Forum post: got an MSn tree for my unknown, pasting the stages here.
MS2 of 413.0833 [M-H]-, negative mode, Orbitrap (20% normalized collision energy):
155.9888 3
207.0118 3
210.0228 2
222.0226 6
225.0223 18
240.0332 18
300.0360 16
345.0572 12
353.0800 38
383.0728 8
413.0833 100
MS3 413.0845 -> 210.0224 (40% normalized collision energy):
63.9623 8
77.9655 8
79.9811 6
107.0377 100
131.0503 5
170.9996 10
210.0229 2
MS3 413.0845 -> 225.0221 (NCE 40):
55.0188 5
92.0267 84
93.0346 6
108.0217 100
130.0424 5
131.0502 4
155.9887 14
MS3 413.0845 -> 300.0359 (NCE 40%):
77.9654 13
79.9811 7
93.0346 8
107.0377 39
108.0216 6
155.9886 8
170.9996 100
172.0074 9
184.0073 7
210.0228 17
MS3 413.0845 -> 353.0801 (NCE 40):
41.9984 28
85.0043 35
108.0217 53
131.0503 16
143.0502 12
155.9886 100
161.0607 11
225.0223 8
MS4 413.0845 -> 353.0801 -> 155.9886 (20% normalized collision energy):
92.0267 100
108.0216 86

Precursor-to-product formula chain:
C17H21N2O6S2- -(C8H13NO3S)-> C9H8NO3S-
C17H21N2O6S2- -(C7H12N2O2S)-> C10H9O4S-
C17H21N2O6S2- -(C5H7NO2)-> C12H14NO4S2-
C17H21N2O6S2- -(C2H4S)-> C15H17N2O6S- -(C9H13N2O3)-> C6H4O3S-
Formula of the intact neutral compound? C17H22N2O6S2. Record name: Apratastat. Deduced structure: CC1(C)SCCN(S(=O)(=O)c2ccc(OCC#CCO)cc2)C1C(=O)NO.
